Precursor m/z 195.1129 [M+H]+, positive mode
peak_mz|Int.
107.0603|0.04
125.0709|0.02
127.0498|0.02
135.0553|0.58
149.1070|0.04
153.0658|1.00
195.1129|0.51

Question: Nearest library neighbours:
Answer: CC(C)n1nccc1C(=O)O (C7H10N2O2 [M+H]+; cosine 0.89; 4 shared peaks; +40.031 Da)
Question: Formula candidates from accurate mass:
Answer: C10H14N2O2 (+0.5 ppm), C5H15ClN6 (+4.9 ppm)
Question: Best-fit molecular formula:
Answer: C10H14N2O2
Question: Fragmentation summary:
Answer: 153.0658 C7H9N2O2+, 149.1070 C9H13N2+, 135.0553 C7H7N2O+, 107.0603 C6H7N2+
Question: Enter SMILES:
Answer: CC(C)n1ncc(C(=O)O)c1C1CC1
Question: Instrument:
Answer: Orbitrap ID-X
Question: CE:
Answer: NCE 20
